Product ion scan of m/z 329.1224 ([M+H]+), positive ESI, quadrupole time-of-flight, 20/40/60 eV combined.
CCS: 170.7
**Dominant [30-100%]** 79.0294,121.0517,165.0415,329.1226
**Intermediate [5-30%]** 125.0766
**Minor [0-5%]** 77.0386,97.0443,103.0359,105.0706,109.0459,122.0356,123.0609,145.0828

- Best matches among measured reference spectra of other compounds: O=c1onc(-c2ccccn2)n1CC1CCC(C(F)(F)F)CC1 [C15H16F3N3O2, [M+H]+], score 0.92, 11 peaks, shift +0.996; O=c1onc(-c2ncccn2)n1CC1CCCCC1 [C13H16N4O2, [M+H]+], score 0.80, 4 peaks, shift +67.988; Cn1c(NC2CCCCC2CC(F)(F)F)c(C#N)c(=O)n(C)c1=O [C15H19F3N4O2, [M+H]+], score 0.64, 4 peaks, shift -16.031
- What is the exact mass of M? 328.1147
- Formula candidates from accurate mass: C14H15F3N4O2 (+1.3 ppm), C15H20O8 (-2.1 ppm), C13H26Cl2N2OS (+2.5 ppm), C13H17FN4O5 (-9.7 ppm); 61 CHNOPSFCl formulas within 10 ppm
- Molecular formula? C14H15F3N4O2
- Fragment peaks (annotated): 165.0415 C6H5N4O2+; 145.0828 C8H11F2+; 125.0766 C8H10F+; 97.0443 C6H6F+; 79.0294 C4H3N2+
- Putative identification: 3-(pyrimidin-2-yl)-4-{[4-(trifluoromethyl)cyclohexyl]methyl}-4,5-dihydro-1,2,4-oxadiazol-5-one
- Propose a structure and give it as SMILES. O=c1onc(-c2ncccn2)n1CC1CCC(C(F)(F)F)CC1
